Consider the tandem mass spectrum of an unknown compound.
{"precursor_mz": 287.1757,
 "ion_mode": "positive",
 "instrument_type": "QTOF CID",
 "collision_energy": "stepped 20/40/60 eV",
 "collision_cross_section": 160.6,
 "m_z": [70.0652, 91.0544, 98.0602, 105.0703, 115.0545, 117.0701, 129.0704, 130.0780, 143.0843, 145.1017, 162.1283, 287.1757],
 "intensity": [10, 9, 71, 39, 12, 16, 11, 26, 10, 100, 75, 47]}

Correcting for [M+H]+, the parent compound comes out at 287.1757 - 1.0073 = 286.1684 Da.
Neutral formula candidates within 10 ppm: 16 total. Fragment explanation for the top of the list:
C17H22N2O2 +1.0 ppm, 97%
C10H19FN8O +6.4 ppm, 91%
C15H21F3N2 +9.6 ppm, 73%
Given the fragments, C17H22N2O2 is the most plausible formula (+1.0 ppm; RDBE 8).
Peak-by-peak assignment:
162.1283 C11H16N+, loss of C6H7NO2
145.1017 C11H13+, loss of C6H10N2O2
130.0780 C10H10+, loss of C7H13N2O2
105.0703 C8H9+, loss of C9H14N2O2
98.0602 C5H8NO+, loss of C12H15NO
Portions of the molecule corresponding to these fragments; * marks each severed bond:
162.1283 *N1CCCC1c1ccc(C)cc1
145.1017 *CCCC(*)c1ccc(C)cc1
130.0780 *CCC(*)c1ccc(C)cc1
105.0703 *C(*)c1ccc(C)cc1
Which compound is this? (6R)-6-[2-(4-methylphenyl)pyrrolidine-1-carbonyl]piperidin-2-one, C17H22N2O2, SMILES C1CC(=O)NC(C(=O)N2CCCC2c2ccc(C)cc2)C1.
